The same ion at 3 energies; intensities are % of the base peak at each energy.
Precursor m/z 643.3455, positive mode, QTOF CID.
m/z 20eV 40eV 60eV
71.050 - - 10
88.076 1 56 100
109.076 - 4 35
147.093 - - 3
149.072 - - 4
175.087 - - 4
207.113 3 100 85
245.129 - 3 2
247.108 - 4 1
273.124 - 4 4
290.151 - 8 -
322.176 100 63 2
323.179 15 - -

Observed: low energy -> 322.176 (C16H24N3O4+) base peak; high energy -> 88.076 (C4H10NO+) base peak.
Adduct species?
[2M+H]+
Provide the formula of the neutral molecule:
C16H23N3O4
Name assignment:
N-{4-[(2S,3R)-2-amino-3-methoxybutanamido]phenyl}oxolane-2-carboxamide
Please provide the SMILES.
COC(C)C(N)C(=O)Nc1ccc(NC(=O)C2CCCO2)cc1
